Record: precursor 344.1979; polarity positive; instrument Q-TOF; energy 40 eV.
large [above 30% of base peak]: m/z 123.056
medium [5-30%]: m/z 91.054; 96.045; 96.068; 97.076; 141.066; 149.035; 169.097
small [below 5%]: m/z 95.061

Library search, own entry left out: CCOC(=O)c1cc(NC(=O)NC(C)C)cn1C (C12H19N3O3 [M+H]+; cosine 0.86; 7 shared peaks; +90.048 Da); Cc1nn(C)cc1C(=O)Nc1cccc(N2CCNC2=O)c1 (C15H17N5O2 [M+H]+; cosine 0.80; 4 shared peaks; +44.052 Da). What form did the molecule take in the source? [M+H]+. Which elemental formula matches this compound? C19H25N3O3. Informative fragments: 91.054 = benzyl/tropylium. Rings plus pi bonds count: 9. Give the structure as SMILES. CCOC(=O)c1cc(NC(=O)NC(C)CCc2ccccc2)cn1C.
